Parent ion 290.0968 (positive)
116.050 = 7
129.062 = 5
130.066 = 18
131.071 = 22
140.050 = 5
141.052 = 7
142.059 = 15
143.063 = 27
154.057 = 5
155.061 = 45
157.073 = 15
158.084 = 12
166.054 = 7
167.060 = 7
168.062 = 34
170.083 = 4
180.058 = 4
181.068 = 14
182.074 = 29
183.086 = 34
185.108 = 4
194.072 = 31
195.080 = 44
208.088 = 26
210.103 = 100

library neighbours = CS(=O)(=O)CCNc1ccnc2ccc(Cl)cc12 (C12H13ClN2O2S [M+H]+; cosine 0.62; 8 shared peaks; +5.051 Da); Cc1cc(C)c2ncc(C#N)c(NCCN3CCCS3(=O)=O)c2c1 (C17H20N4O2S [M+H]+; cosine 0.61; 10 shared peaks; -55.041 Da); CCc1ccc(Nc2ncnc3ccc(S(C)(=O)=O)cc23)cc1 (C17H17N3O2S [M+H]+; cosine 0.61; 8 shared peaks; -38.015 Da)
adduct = [M+H]+
formula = C14H15N3O2S
precursor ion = C14H16N3O2S+
fragments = 210.103 C13H12N3+, 208.088 C13H10N3+, 194.072 C12H8N3+, 158.084 C10H10N2+, 155.061 C10H7N2+
smiles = Cc1cccc2c(NCCS(C)(=O)=O)c(C#N)cnc12
instrument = Bruker timsTOF Pro 2
collision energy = 60 eV
ccs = 167.0
